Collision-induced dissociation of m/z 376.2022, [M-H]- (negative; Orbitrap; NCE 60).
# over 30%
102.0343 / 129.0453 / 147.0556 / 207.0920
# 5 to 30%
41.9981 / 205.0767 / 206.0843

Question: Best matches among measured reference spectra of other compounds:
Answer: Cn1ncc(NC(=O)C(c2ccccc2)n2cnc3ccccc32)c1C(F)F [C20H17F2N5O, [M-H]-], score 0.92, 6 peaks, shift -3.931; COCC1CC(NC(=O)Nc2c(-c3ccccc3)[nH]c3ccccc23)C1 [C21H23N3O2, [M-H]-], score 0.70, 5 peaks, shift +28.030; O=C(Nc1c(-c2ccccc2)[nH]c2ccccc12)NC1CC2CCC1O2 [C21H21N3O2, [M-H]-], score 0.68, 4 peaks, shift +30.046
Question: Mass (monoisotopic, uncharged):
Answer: 377.2103
Question: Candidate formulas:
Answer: C18H27F4N3O (+1.2 ppm), C23H27N3O2 (-2.3 ppm), C14H29FN7O2P (-2.5 ppm), C17H32ClN3O4 (+3.6 ppm); 22 CHNOPSFCl formulas within 5 ppm
Question: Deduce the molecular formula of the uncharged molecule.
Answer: C23H27N3O2
Question: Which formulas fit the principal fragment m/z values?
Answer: 207.0920 C14H11N2-, 206.0843 C14H10N2-, 205.0767 C14H9N2-, 129.0453 C8H5N2-, 102.0343 C7H4N-, 41.9981 CNO-
Question: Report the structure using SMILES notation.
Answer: O=C(NC1CCCCCC1CO)C(c1ccccc1)n1cnc2ccccc21
